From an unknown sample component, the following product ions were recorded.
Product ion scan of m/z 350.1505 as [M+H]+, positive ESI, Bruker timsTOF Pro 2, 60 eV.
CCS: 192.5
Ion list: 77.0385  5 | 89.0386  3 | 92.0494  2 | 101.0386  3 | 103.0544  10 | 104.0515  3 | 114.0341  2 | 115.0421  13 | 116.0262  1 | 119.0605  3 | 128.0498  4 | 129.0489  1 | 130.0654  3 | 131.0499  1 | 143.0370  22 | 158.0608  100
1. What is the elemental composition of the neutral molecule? C20H19N3O3
2. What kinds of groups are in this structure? amide; methoxy; benzene ring; pyridine
3. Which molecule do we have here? N-[3-(ethylcarbamoyl)phenyl]-6-methoxyquinoline-2-carboxamide
4. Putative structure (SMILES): CCNC(=O)c1cccc(NC(=O)c2ccc3cc(OC)ccc3n2)c1
